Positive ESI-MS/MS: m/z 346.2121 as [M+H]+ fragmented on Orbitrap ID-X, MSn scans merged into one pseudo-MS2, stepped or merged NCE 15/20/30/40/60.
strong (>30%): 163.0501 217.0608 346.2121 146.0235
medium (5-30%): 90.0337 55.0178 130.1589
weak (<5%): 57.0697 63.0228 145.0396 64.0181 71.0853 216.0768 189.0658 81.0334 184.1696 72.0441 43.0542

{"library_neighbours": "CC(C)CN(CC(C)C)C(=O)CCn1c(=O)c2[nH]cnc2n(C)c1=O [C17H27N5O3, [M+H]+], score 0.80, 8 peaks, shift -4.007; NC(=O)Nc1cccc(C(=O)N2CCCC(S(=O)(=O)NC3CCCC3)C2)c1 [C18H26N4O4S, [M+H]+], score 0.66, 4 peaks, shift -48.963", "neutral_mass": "345.2052", "candidate_formulas": "C16H31ClF3NO (+0.6 ppm), C15H31F3NO2P (+1.1 ppm), C19H27N3O3 (-1.2 ppm), C13H28N7O2P (+1.8 ppm); 15 CHNOPSFCl formulas within 5 ppm", "formula": "C19H27N3O3", "smiles": "CCCCC(CC)CNC(=O)CCn1c(=O)[nH]c2ccccc2c1=O"}
